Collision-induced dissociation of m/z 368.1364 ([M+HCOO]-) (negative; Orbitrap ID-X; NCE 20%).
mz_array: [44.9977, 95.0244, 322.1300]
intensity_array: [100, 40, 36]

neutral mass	323.1382
candidate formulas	C17H17N5O2 (-0.1 ppm), C9H19ClFN9O (-1.0 ppm), C10H22F4N3O2P (-1.2 ppm), C14H21ClF3N3 (+1.8 ppm), C14H23F2NO3S (+4.7 ppm); 17 CHNOPSFCl formulas within 5 ppm
formula	C17H17N5O2
smiles	Cn1nc(-c2ccccc2)cc1C(=O)NCCn1ncccc1=O
